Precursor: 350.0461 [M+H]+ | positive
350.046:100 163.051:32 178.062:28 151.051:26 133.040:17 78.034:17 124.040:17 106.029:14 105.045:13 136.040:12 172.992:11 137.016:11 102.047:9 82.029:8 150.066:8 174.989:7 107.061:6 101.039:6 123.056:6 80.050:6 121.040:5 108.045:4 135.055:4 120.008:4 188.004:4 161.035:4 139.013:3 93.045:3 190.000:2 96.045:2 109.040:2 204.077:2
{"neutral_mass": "349.0385", "candidate_formulas": "C12H16NO7PS (+0.9 ppm), C16H13Cl2N3O2 (+1.0 ppm), C11H15N3O6S2 (-4.0 ppm), C12H8F5N5S (-9.3 ppm); 119 CHNOPSFCl formulas within 10 ppm", "formula": "C16H13Cl2N3O2", "groups": "amide, benzene ring, pyridine, aryl chloride", "smiles": "Cc1noc2ncc(C(=O)NC(C)c3ccc(Cl)cc3Cl)cc12", "instrument": "Bruker timsTOF Pro 2", "collision_energy": "stepped 20/40/60 eV", "ccs": "184.8"}
